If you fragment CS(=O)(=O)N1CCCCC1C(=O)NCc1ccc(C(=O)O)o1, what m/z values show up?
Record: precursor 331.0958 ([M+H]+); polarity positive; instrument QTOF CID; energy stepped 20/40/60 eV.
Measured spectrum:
- 79.0184, 8.9 C5H3O+
- 82.0657, 4.4 C5H8N+
- 84.0815, 35.5 C5H10N+
- 97.0288, 8.5 C5H5O2+
- 109.0292, 7.7 C6H5O2+
- 125.0244, 76.3 C6H5O3+
- 160.0436, 2.5 C6H10NO2S+
- 162.0596, 100.0 C6H12NO2S+
- 190.0873, 2.4 C11H12NO2+
- 217.0980, 8.9 C12H13N2O2+
- 234.1014, 4.5
- 313.0854, 8.6 C13H17N2O5S+
